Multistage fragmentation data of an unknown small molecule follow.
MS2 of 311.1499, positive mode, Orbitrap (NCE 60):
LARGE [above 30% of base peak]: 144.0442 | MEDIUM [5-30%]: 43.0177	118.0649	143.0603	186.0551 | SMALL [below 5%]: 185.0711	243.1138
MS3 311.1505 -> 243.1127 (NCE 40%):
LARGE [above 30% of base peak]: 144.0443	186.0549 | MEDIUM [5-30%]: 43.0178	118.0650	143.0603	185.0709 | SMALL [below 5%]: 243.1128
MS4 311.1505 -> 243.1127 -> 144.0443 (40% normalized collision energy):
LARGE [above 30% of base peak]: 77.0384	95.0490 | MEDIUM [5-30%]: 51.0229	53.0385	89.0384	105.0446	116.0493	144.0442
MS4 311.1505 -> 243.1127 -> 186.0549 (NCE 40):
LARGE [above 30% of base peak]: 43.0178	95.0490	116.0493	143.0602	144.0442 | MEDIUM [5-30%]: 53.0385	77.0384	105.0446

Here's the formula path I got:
C17H19N4O2+ -(C3H4N2)-> C14H15N2O2+ -(C5H9NO)-> C9H6NO+
C17H19N4O2+ -(C3H4N2)-> C14H15N2O2+ -(C3H7N)-> C11H8NO2+
{"adduct": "[M+H]+", "formula": "C17H18N4O2", "smiles": "Cc1onc(-c2ccccc2)c1C(=O)NCCCn1ccnc1", "name": "N-[3-(1H-imidazol-1-yl)propyl]-5-methyl-3-phenyl-1,2-oxazole-4-carboxamide"}
